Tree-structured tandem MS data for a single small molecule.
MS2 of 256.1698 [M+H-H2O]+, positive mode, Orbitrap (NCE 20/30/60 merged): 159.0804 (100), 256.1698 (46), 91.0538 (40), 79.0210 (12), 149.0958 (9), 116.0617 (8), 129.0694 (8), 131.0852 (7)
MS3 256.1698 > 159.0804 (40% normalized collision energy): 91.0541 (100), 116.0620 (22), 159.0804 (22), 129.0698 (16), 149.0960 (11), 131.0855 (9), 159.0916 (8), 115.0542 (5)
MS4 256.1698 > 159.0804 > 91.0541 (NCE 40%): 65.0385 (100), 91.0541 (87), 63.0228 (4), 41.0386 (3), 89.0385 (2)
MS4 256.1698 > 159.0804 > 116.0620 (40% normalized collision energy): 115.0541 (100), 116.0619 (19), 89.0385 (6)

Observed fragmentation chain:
C17H22NO+ -(C6H11N)-> C11H11O+ -(C4H4O)-> C7H7+
C17H22NO+ -(C6H11N)-> C11H11O+ -(C2H3O)-> C9H8+
Chemical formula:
C17H23NO2
Output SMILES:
c1cc2c(cc1C(=O)N1CCCC(C)(O)C1)CCCC2
